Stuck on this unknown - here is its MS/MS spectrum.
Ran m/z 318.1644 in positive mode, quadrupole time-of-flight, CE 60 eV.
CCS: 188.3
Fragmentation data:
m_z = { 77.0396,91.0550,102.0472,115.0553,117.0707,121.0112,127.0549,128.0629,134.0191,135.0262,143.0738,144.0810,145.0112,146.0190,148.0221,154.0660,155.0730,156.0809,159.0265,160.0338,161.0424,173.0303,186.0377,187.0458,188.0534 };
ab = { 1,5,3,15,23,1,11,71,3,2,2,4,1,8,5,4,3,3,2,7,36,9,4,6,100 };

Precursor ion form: [M+H]+. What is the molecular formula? C17H23N3OS. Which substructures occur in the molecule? alcohol, tertiary amine, benzene ring, piperazine, thiazole. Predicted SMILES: Cc1ncsc1-c1ccc(CN2CCN(CCO)CC2)cc1.
